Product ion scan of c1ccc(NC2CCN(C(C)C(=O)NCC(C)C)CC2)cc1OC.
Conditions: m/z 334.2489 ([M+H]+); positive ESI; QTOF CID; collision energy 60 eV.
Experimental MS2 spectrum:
110.0971/1000 (C7H12N+)
98.0969/478 (C6H12N+)
100.1127/303 (C6H14N+)
86.0971/293 (C5H12N+)
161.0842/241 (C10H11NO+)
176.1079/189 (C11H14NO+)
145.0889/149 (C10H11N+)
84.0814/131 (C5H10N+)
